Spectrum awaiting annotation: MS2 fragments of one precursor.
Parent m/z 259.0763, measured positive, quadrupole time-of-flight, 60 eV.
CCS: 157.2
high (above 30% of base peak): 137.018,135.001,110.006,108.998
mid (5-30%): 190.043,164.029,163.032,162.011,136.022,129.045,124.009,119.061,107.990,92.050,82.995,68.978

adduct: [M+H]+
formula: C11H10N6S
smiles: c1csc2ncnc(N3CC(n4cncn4)C3)c12
